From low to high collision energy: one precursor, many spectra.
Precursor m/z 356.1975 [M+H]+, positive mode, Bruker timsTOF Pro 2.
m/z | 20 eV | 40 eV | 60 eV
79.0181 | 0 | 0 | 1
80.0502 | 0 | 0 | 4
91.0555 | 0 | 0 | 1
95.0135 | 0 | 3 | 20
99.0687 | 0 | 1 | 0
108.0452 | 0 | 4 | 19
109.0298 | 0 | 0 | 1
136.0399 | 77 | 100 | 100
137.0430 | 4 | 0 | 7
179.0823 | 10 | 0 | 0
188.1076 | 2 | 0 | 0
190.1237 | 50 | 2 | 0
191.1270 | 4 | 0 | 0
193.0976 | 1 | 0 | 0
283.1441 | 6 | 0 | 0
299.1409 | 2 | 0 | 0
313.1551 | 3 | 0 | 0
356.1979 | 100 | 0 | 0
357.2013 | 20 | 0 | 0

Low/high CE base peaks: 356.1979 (C20H26N3O3+) / 136.0399 (C7H6NO2+).
What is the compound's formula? C20H25N3O3
In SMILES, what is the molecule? CN(CC1OCCN(C)C1c1ccccc1)C(=O)c1ccc(=O)n(C)c1
